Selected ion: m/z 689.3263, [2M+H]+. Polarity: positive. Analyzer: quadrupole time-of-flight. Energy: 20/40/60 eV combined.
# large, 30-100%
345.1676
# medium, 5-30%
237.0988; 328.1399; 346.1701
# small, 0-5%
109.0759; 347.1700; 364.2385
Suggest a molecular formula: C16H20N6O3. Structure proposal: O=C(NCc1cccnc1)Nc1cnn(CC(=O)N2CCOCC2)c1.
